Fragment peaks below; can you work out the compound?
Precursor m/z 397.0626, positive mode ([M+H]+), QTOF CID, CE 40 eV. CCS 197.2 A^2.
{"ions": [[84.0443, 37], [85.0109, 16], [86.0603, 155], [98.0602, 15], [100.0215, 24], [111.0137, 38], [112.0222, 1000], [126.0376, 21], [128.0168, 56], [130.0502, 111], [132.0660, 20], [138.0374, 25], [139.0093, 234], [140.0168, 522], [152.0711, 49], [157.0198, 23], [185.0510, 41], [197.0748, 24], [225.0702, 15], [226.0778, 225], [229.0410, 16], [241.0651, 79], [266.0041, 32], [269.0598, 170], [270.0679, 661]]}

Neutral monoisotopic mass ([M+H]+): 397.0626 - 1.0073 = 396.0553 Da
Taking C17H17ClN2O5S from the 230 candidates at 10 ppm (+1.6 ppm error, RDBE 10).
Fragment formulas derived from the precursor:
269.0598 C11H13N2O4S+, loss of C6H5ClO
140.0168 C6H6NOS+, loss of C11H12ClNO4
130.0502 C5H8NO3+, loss of C12H10ClNO2S
112.0222 C5H6NS+, loss of C12H12ClNO5
86.0603 C4H8NO+, loss of C13H10ClNO4S
Fragments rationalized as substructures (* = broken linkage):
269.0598 *Cc1nc(C)c(C(=O)N2CCOCC2C(=O)O)s1
140.0168 *Cc1nc(C)c(C(*)=O)s1
130.0502 *N1CCOCC1C(=O)O
112.0222 *Cc1nc(C)c(*)s1
Everything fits 4-{2-[(4-chlorophenoxy)methyl]-4-methyl-1,3-thiazole-5-carbonyl}morpholine-3-carboxylic acid, C17H17ClN2O5S, SMILES O1CCN(C(=O)c2sc(COc3ccc(Cl)cc3)nc2C)C(C(=O)O)C1.
Stereo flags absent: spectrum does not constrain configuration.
